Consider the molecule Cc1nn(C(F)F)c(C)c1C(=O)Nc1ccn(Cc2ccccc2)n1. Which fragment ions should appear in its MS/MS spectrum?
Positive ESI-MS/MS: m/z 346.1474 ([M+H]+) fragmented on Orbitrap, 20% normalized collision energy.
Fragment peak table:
**tall** 91.0540 346.1472
**medium** 147.0727 173.0521 328.1369
**short** 326.1412
